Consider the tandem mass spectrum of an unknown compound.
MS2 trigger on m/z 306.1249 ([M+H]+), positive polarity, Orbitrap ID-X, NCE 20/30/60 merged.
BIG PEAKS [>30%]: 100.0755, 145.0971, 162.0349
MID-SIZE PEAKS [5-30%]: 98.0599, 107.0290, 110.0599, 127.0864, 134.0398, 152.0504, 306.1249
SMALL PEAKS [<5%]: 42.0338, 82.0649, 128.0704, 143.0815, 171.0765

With [M+H]+ as the ion type, we get M = 306.1249 - 1.0073 = 305.1176.
Neutral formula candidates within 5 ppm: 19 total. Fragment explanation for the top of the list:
C15H16FN3O3 +0.2 ppm, 100%
C7H18ClF2N7O2 -0.8 ppm, 73%
C9H17FN7O2P +3.6 ppm, 85%
C12H17F2N3O4 -3.6 ppm, 84%
C18H15N3O2 +3.9 ppm, 74%
Alternative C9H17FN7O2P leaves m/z 171.0765 unexplained; C15H16FN3O3 annotates it as C7H11N2O3+.
Fragment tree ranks C15H16FN3O3 first (+0.2 ppm, RDBE 9).
Proposed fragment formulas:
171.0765 C7H11N2O3+, loss of C8H6FN
162.0349 C9H5FNO+, loss of C6H12N2O2
145.0971 C6H13N2O2+, loss of C9H4FNO
134.0398 C8H5FN+, loss of C7H12N2O3
127.0864 C6H11N2O+, loss of C9H6FNO2
110.0599 C6H8NO+, loss of C9H9FN2O2
100.0755 C5H10NO+, loss of C10H7FN2O2
98.0599 C5H8NO+, loss of C10H9FN2O2
Identified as NC(=O)C1(O)CCN(C(=O)c2cc3c(F)cccc3[nH]2)CC1 (molecular formula C15H16FN3O3).
Isomers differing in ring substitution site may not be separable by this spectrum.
